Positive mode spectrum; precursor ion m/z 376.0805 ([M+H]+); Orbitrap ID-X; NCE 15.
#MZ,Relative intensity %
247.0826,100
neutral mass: 375.0734
formula: C16H14ClN5O4
smiles: Cn1c(=O)[nH]c(=O)c2cc(C(=O)NCCOc3ncccc3Cl)cnc21
